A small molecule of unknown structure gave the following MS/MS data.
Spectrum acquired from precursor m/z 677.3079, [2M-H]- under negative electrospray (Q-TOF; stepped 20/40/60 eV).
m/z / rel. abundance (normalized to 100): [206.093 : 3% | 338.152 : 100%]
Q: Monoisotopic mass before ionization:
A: 339.1583
Q: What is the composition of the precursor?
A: C38H41N6O6-
Q: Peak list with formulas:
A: 338.152 C19H20N3O3-
Q: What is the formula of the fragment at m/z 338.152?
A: C19H20N3O3-
Q: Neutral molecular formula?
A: C19H21N3O3
Q: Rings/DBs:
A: 11
Q: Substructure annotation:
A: amide; benzene ring; pyridine; piperazine
Q: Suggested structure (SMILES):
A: Cc1ccccc1CC(=O)N1CCN(C(=O)c2ccc(=O)[nH]c2)CC1
Q: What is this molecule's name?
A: 5-{4-[2-(2-methylphenyl)acetyl]piperazine-1-carbonyl}-1,2-dihydropyridin-2-one
